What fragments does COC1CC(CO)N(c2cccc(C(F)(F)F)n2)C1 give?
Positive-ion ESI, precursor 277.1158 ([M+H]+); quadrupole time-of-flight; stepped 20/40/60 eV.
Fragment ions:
m/z       intensity
277.117   100.0
259.106   92.7
245.091   20.3
227.080   70.9
207.074   23.3
201.064   18.0
187.053   48.5
146.022   33.3
Ion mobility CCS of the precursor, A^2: 152.2
